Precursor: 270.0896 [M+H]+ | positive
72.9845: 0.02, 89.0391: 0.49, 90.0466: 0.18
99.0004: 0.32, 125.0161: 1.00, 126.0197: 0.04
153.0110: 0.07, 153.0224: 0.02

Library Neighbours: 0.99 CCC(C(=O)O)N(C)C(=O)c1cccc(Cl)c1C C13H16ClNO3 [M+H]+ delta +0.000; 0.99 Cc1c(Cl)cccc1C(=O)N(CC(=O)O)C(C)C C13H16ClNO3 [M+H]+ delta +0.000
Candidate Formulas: C12H8FN7 (-0.7 ppm), C13H16ClNO3 (+1.7 ppm), C9H17F2N3S2 (-3.2 ppm), C9H14F3N3OS (+5.0 ppm), C19H11NO (-6.5 ppm); 24 CHNOPSFCl formulas within 10 ppm
Formula: C13H16ClNO3
Diagnostic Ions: 125.0161 = chlorobenzyl
Smiles: CCCN(CC(=O)O)C(=O)c1ccc(Cl)c(C)c1
Instrument: Bruker timsTOF Pro 2
Collision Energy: 60 eV
Ccs: 160.7
